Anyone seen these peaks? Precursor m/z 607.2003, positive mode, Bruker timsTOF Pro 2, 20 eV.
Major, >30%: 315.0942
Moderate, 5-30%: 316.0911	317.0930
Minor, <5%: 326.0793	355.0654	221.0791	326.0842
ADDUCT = [2M+Na]+
NEUTRAL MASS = 292.1046
FORMULA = C15H17FN2OS
RDBE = 8
SMILES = CC(NC(=O)NCc1cc2cc(F)ccc2s1)C1CC1
